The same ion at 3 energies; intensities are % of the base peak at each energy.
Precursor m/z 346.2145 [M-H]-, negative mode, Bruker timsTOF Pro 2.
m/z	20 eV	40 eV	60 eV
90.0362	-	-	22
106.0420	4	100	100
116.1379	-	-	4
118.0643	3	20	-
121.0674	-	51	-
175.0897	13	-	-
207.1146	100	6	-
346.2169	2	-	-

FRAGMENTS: 207.1146 C11H15N2O2-, 175.0897 C10H11N2O-, 121.0674 C8H9O-, 118.0643 C8H8N-
FORMULA: C19H29N3O3
SMILES: COc1ccccc1CCNC(=O)CNC(=O)NC1CCC(C)CC1
